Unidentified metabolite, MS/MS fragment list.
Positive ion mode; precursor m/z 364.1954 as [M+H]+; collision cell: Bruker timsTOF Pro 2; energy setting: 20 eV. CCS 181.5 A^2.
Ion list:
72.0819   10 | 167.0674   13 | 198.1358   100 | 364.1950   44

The [M+H]+ assignment implies a neutral mass of 364.1954 - 1.0073 = 363.1881 Da.
Formula: C18H23F2N5O, +2.9 ppm, RDBE 9 (one of 37 candidates at 10 ppm).
Reading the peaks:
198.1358 C8H16N5O+, loss of C10H8F2
167.0674 C10H9F2+, loss of C8H15N5O
72.0819 C4H10N+, loss of C14H14F2N4O
These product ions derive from CN(C)CCn1ccc(NC(=O)NC2(c3c(F)cccc3F)CCC2)n1, molecular formula C18H23F2N5O.
